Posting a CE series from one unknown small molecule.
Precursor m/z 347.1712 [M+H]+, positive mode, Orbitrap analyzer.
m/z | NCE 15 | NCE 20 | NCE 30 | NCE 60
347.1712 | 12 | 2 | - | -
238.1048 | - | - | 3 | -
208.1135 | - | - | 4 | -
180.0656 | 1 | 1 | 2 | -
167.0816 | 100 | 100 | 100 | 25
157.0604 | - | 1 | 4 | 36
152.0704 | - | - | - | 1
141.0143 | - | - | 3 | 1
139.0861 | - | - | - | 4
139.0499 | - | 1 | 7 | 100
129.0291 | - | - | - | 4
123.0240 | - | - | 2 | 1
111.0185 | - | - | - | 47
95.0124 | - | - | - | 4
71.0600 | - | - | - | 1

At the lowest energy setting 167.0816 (C8H11N2O2+) is the base peak; at the highest, 139.0499 (C6H7N2O2+) is.
Key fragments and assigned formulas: 167.0816 C8H11N2O2+, 139.0499 C6H7N2O2+
What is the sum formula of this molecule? C17H22N4O4
SMILES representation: O(CC)c1nn(CC)cc1C(=O)N1CCN(C(=O)c2ccco2)CC1
